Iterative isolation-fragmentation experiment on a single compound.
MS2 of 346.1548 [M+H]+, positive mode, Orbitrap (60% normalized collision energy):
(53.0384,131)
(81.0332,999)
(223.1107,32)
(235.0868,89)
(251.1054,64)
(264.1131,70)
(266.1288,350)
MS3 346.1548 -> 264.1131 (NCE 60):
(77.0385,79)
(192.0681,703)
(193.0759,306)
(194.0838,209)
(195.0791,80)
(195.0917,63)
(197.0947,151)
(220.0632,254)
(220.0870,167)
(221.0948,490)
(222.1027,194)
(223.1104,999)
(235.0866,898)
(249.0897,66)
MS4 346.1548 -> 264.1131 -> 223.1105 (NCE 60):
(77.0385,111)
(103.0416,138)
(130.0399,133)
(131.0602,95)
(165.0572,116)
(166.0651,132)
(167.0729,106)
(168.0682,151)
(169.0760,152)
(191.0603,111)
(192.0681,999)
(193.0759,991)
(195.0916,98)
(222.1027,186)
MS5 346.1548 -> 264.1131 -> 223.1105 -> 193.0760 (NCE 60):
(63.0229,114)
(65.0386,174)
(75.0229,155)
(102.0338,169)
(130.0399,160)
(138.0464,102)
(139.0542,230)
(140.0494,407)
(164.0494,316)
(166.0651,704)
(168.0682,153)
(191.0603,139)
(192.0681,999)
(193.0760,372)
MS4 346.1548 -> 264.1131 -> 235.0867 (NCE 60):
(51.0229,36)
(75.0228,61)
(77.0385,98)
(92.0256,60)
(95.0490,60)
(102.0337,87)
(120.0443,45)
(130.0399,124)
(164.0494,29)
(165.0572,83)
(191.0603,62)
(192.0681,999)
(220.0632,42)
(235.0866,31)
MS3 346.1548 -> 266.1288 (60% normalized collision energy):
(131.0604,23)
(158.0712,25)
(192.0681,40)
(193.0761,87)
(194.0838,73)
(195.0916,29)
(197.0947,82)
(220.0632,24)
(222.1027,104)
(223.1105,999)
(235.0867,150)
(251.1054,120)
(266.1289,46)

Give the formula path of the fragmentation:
C21H20N3O2+ -(C5H6O)-> C16H14N3O+ -(C2HO)-> C14H13N3+ -(CH4N)-> C13H9N2+
C21H20N3O2+ -(C5H6O)-> C16H14N3O+ -(CH3N)-> C15H11N2O+
C21H20N3O2+ -(C5H4O)-> C16H16N3O+
Q: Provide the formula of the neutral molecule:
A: C21H19N3O2
Q: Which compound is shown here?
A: N-[(FURAN-2-YL)METHYL]-2-(4-METHOXYPHENYL)-N-METHYLQUINAZOLIN-4-AMINE
Q: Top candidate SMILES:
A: COc1ccc(-c2nc(N(C)Cc3ccco3)c3ccccc3n2)cc1
